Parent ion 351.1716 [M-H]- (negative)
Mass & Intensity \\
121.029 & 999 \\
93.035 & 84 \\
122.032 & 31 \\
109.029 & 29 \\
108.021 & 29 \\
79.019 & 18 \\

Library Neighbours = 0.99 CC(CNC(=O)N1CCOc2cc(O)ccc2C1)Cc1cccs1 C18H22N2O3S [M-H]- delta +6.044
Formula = C21H24N2O3
Groups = phenol; urea; benzene ring
Smiles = CC1(CNC(=O)N2CCOc3cc(O)ccc3C2)Cc2ccccc2C1
Instrument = Bruker timsTOF Pro 2
Collision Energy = 60 eV
Ccs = 185.5
